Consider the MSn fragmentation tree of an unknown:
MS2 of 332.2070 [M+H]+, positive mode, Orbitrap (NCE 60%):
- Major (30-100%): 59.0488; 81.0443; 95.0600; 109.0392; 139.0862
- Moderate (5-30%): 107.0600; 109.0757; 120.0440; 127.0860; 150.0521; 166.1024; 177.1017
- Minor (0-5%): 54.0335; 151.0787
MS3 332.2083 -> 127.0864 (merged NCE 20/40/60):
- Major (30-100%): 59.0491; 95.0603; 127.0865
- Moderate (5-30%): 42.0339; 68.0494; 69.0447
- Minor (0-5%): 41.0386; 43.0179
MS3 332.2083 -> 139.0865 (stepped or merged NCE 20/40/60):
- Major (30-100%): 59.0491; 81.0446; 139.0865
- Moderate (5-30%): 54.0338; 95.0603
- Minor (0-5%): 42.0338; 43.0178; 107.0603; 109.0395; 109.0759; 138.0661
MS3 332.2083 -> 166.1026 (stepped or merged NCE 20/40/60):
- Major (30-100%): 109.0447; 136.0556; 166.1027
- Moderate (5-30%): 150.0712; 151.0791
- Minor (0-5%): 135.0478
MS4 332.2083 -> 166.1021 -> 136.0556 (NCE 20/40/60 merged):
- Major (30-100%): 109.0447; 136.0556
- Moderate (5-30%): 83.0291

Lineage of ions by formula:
C17H26N5O2+ -(C11H15N3O)-> C6H11N2O+
C17H26N5O2+ -(C10H15N3O)-> C7H11N2O+
Suggest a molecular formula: C17H25N5O2. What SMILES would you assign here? C(Cn1cc(CNC(=O)c2cnn(C3CCCC3)c2C)cn1)OC. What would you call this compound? 1-cyclopentyl-N-{[1-(2-methoxyethyl)-1H-pyrazol-4-yl]methyl}-5-methyl-1H-pyrazole-4-carboxamide.
